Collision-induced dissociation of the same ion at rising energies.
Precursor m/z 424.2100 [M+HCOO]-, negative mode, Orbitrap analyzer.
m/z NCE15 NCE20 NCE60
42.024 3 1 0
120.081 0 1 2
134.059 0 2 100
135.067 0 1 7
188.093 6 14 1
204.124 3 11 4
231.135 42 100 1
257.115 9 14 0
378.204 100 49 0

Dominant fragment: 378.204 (C20H24N7O-) at low energy, 134.059 (C6H6N4-) at high energy.
Peak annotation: 378.204 C20H24N7O-, 257.115 C12H13N6O-, 231.135 C11H15N6-, 204.124 C10H14N5-, 134.059 C6H6N4-. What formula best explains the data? C20H25N7O. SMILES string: N1(C(=O)Nc2ccc(CC)cc2)CCN(c2cnn3c(CC)nnc3c2)CC1. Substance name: 4-{3-ETHYL-[1,2,4]TRIAZOLO[4,3-B]PYRIDAZIN-7-YL}-N-(4-ETHYLPHENYL)PIPERAZINE-1-CARBOXAMIDE.
